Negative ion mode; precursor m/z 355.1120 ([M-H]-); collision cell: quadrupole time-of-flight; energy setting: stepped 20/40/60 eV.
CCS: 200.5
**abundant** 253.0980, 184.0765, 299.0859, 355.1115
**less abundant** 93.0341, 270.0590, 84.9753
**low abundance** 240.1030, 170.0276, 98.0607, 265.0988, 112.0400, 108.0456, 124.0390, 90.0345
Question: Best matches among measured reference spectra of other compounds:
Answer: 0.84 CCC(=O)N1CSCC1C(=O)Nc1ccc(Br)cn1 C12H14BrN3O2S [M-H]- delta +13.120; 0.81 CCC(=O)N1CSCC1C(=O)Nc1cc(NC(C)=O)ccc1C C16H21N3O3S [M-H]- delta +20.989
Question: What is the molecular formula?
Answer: C19H20N2O3S
Question: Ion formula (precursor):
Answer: C19H19N2O3S-
Question: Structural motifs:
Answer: amide; thioether; benzene ring
Question: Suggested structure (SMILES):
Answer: CCC(=O)N1CSCC1C(=O)Nc1cccc(Oc2ccccc2)c1
